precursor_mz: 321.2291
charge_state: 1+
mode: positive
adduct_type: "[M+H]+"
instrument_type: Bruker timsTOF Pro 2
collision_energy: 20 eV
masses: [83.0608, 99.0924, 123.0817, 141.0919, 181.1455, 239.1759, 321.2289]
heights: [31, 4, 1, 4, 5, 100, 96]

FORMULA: C17H28N4O2
GROUPS: amide; tertiary amine; piperazine; imidazole
SMILES: CC1CCC(CCC(=O)N2CCN(C)C(c3nccn3C)C2)O1
